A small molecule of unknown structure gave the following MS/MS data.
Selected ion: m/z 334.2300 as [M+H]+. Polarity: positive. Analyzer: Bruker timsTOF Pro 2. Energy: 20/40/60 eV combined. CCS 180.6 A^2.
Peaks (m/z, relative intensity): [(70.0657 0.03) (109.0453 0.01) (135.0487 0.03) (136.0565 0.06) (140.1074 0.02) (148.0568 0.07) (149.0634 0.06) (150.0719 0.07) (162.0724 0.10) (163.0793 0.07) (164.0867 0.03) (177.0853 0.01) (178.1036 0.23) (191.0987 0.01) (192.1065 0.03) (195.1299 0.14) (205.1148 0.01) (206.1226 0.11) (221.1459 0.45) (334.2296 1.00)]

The [M+H]+ assignment implies a neutral mass of 334.2300 - 1.0073 = 333.2227 Da.
14 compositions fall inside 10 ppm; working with C19H28FN3O (+3.2 ppm; RDBE 7).
Here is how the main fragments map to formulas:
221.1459 C13H18FN2+, loss of C6H11NO
206.1226 C12H15FN2+, loss of C7H14NO
195.1299 C11H16FN2+, loss of C8H13NO
178.1036 C11H13FN+, loss of C8H16N2O
162.0724 C10H9FN+, loss of C9H20N2O
Spectrum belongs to N-{1-[5-fluoro-2-(4-methylpiperazin-1-yl)phenyl]ethyl}cyclopentanecarboxamide (C19H28FN3O); structure given as O=C(NC(C)c1cc(F)ccc1N1CCN(C)CC1)C1CCCC1.
